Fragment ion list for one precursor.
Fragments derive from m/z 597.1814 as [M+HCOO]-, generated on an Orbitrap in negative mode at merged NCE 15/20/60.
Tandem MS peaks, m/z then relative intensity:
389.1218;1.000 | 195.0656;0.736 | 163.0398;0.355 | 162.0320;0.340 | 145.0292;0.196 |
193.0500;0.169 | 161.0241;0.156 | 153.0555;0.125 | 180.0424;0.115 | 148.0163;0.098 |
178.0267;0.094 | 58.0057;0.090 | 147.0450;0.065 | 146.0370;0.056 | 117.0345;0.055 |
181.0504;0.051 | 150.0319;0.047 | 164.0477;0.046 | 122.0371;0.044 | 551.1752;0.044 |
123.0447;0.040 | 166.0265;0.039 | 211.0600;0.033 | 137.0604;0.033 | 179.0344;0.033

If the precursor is [M+HCOO]-, then M = 597.1814 - 44.9982 = 552.1832 Da.
The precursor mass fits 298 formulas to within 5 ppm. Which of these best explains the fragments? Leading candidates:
C25H27F3N4O7 0.0 ppm, 100%
C31H34ClO5P -0.1 ppm, 100%
C23H24N10O7 +0.5 ppm, 100%
C26H32O13 -2.0 ppm, 100%
Tie-break: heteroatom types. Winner C26H32O13 (-2.0 ppm, RDBE 11); runner-up C23H24N10O7 needs more element kinds.
Annotated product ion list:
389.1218 C20H21O8-, loss of C7H12O7
195.0656 C10H11O4-, loss of C17H22O11
193.0500 C10H9O4-, loss of C17H24O11
180.0424 C9H8O4-, loss of C18H25O11
163.0398 C9H7O3-, loss of C18H26O12
162.0320 C9H6O3-, loss of C18H27O12
161.0241 C9H5O3-, loss of C18H28O12
153.0555 C8H9O3-, loss of C19H24O12
145.0292 C9H5O2-, loss of C18H28O13
Matched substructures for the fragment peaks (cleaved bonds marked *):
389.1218 *Oc1ccc(C2OCC3(O)C(c4ccc(O)c(OC)c4)OCC23O)cc1OC
163.0398 *COC(*)c1ccc(O)c(OC)c1
153.0555 *OC(*)c1ccc(O)c(OC)c1
Which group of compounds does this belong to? Lignan glycosides
Which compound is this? Prinsepiol-4-O-Beta-D-Glucopyranoside, C26H32O13, SMILES COc1cc(C2OCC3(O)C(c4ccc(OC5OC(CO)C(O)C(O)C5O)c(OC)c4)OCC23O)ccc1O.
